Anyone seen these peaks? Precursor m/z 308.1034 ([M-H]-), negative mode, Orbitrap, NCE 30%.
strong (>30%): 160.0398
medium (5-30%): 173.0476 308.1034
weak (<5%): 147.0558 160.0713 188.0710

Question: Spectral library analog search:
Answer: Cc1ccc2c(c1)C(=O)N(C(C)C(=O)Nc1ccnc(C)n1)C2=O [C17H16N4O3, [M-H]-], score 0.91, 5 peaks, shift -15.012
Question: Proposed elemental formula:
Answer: C17H15N3O3
Question: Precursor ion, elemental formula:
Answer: C17H14N3O3-
Question: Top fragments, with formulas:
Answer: 173.0476 C10H7NO2-; 160.0398 C9H6NO2-
Question: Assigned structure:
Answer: O=C1c2cc(C)ccc2C(=O)N1C(C)C(=O)Nc1cccnc1
Question: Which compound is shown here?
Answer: 2-(5-methyl-1,3-dioxo-2,3-dihydro-1H-isoindol-2-yl)-N-(pyridin-3-yl)propanamide
